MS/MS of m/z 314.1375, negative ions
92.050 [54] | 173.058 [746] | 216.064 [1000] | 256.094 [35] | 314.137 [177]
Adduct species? [M-H]-
Computed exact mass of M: 315.1446
Formulas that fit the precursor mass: C16H20F3NO2 (+0.5 ppm), C9H17F4N7O (+5.4 ppm), C15H26NO2PS (+8.2 ppm); 36 CHNOPSFCl formulas within 10 ppm
Identify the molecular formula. C16H20F3NO2
Substructure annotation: amide; alcohol; benzene ring; trifluoromethyl
In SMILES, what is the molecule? N(C(=O)c1ccc(CCC(F)(F)F)cc1)C1CCCC1CO
MS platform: Bruker timsTOF Pro 2
Which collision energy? 40 eV
CCS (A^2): 178.3
